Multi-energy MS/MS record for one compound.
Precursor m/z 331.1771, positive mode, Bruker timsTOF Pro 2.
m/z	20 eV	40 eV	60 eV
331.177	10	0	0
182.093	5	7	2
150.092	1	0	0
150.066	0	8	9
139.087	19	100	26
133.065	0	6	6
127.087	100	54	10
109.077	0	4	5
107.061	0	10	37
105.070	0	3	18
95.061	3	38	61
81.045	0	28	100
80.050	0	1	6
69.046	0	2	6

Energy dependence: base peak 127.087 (C6H11N2O+) at low CE -> 81.045 (C4H5N2+) at high CE.
Adduct	[M+H]+
Formula	C17H22N4O3
Smiles	COCCn1cc(CNC(=O)NC2COc3ccccc3C2)cn1
